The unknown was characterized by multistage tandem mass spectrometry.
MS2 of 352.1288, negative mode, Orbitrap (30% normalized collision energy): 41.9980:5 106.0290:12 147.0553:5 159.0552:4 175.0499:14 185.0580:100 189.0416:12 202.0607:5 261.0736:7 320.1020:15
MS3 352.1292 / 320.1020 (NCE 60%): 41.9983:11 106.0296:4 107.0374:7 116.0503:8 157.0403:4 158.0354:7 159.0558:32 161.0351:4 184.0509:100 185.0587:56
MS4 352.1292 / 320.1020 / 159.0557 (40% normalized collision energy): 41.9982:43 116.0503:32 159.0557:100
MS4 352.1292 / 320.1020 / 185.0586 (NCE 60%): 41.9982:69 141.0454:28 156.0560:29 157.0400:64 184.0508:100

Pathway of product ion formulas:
C19H18N3O4-, minus CH4O gives C18H14N3O3-, minus C9H7NO2 gives C9H7N2O-
C19H18N3O4-, minus CH4O gives C18H14N3O3-, minus C8H7O2 gives C10H7N3O-
adduct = [M-H]-
formula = C19H19N3O4
smiles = COC(=O)C(Cc1ccccc1)NC(=O)c1cc(C)nc2onc(C)c12
